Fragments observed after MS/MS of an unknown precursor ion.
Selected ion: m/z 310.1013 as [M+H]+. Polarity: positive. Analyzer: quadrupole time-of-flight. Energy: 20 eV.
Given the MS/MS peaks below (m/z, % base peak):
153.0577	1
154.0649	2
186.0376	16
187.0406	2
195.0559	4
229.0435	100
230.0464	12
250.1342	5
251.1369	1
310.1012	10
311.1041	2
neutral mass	309.0936
precursor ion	C17H16N3OS+
fragments	229.0435 C12H9N2OS+; 195.0559 C12H7N2O+
formula	C17H15N3OS
rdbe	12
groups	nitrile, thioether, benzene ring
smiles	CC(CCC#N)Sc1nnc(-c2ccc3ccccc3c2)o1
